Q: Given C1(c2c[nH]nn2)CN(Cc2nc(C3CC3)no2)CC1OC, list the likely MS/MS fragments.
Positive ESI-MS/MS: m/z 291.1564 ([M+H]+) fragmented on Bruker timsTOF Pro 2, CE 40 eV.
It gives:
strong (>30%): 94.066 [C6H8N+] 121.077 181.109 [C8H13N4O+]
medium (5-30%): 80.050 [C5H6N+] 86.060 [C4H8NO+] 92.051 [C6H6N+] 95.061 [C5H7N2+] 109.052 [C4H5N4+] 112.076 [C6H10NO+] 122.084 124.076 138.066 [C6H8N3O+] 149.083 [C7H9N4+]
weak (<5%): 65.039 [C5H5+] 108.069 [C6H8N2+] 110.061 [C6H8NO+]
Collision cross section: 169.3
